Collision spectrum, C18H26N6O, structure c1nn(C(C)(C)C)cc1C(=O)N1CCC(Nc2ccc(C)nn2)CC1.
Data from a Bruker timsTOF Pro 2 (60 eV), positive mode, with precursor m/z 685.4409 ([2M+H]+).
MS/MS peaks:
m, 5 to 30%:
110.0711, 178.0972, 193.1449, 219.1239, 260.1516
s, over 30%:
95.0243, 151.0869, 287.1621, 343.2247
